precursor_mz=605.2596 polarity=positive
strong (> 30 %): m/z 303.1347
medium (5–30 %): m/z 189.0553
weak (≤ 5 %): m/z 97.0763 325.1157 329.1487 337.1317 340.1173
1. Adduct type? [2M+H]+
2. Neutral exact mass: 302.1267
3. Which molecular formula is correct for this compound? C16H18N2O4
4. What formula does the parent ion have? C32H37N4O8+
5. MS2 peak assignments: 303.1347 C16H19N2O4+, 189.0553 C11H9O3+
6. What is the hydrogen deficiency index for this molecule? 9
7. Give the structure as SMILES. COc1ccc2oc(C)c(C(=O)N3CCNC(=O)CC3)c2c1
8. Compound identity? 1-(5-methoxy-2-methyl-1-benzofuran-3-carbonyl)-1,4-diazepan-5-one
9. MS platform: Bruker timsTOF Pro 2
10. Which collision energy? 20 eV
11. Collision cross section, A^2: 231.5
